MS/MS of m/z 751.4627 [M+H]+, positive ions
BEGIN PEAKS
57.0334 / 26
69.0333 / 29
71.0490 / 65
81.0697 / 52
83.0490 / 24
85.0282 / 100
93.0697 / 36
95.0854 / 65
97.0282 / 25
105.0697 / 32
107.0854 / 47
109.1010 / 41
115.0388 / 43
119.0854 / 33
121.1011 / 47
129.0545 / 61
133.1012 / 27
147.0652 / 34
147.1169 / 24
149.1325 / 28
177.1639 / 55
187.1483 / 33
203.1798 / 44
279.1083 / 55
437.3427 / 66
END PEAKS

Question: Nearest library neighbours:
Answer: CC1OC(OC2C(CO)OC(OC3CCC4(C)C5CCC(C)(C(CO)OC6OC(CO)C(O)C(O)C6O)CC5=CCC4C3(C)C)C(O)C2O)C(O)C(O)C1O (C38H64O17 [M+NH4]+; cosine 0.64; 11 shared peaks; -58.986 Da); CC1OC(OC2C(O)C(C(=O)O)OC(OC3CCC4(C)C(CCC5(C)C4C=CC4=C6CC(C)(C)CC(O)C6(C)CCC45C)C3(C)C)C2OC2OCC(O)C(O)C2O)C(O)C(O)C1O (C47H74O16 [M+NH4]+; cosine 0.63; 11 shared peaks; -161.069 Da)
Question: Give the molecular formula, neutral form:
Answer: C41H66O12
Question: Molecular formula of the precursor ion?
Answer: C41H67O12+
Question: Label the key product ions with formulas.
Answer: 437.3427 C30H45O2+, 95.0854 C7H11+, 85.0282 C4H5O2+
Question: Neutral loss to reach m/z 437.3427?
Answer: C11H22O10
Question: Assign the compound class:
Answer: Prenol lipids / Triterpenoids
Question: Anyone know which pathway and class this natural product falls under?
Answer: Terpenoids / Triterpenoids / Lupane triterpenoids
Question: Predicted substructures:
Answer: carboxylic acid; alcohol; glycoside; steroid-type tetracycle
Question: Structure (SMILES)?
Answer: C=C(C)C1CCC2(C(=O)O)CCC3(C)C(CCC4C5(C)CCC(OC6OCC(O)C(O)C6OC6OC(C)C(O)C(O)C6O)C(C)(CO)C5CCC43C)C12
Question: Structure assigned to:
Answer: Pulchinenoside A
Question: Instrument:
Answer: Orbitrap ID-X
Question: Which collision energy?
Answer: NCE 15/20/60 merged
